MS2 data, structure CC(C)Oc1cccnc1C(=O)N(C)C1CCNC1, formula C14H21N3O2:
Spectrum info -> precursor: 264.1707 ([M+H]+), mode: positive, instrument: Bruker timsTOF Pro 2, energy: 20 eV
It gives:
strong (>30%): 222.124 [C11H16N3O2+] 264.172 [C14H22N3O2+]
medium (5-30%): 101.108 [C5H13N2+] 191.083 [C10H11N2O2+]
weak (<5%): 70.066 [C4H8N+] 151.051 [C7H7N2O2+] 176.083 [C9H10N3O+] 194.093 [C9H12N3O2+]
Ion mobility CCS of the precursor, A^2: 163.3
